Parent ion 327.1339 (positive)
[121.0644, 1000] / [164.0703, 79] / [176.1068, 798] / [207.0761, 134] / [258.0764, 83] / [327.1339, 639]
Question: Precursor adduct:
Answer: [M+H]+
Question: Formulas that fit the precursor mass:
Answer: C18H18N2O4 (-0.1 ppm), C16H20F2N2OS (+0.6 ppm), C12H19N6O3P (+3.1 ppm), C11H15F5N6 (-3.7 ppm), C13H27ClN2OS2 (+4.0 ppm); 26 CHNOPSFCl formulas within 5 ppm
Question: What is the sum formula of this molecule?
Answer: C18H18N2O4
Question: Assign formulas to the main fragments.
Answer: 207.0761 C10H11N2O3+, 176.1068 C11H14NO+, 164.0703 C9H10NO2+, 121.0644 C8H9O+
Question: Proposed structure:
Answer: COc1ccccc1CN(C(=O)c1cncc(C(=O)O)c1)C1CC1
Question: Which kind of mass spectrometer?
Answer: Orbitrap ID-X
Question: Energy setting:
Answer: NCE 20%
